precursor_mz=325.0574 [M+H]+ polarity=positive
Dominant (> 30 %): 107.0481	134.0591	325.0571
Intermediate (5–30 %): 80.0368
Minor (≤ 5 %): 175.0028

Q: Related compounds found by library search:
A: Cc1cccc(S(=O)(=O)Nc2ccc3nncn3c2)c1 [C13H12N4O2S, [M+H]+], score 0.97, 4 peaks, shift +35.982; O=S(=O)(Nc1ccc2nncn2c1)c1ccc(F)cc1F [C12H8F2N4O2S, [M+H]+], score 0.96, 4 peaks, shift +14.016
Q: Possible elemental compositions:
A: C15H14ClFN2OS (+0.6 ppm), C13H10F2N4O2S (+2.7 ppm), C10H8F4N4O4 (+6.0 ppm), C16H9FN4OS (+6.2 ppm), C7H13Cl2F3N6O (+6.6 ppm); 98 CHNOPSFCl formulas within 10 ppm
Q: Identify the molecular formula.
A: C13H10F2N4O2S
Q: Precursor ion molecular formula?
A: C13H11F2N4O2S+
Q: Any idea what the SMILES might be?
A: Cc1cc(F)c(S(=O)(=O)Nc2ccc3nncn3c2)cc1F
Q: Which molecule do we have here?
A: 2,5-difluoro-4-methyl-N-{[1,2,4]triazolo[4,3-a]pyridin-6-yl}benzene-1-sulfonamide
Q: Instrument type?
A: Bruker timsTOF Pro 2
Q: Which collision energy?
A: stepped 20/40/60 eV
Q: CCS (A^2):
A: 171.6
